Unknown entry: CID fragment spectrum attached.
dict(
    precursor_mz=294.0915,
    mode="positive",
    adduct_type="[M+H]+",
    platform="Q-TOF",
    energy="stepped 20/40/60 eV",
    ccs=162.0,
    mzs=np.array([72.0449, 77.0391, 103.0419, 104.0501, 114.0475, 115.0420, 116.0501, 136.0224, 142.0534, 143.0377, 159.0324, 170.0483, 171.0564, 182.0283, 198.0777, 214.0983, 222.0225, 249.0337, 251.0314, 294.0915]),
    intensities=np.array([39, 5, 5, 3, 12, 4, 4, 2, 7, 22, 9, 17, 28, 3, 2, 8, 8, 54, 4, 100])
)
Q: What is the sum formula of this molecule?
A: C13H15N3O3S
Q: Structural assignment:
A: c1ccc(S(C)(=O)=O)c(-n2cc(C(=O)N(C)C)cn2)c1
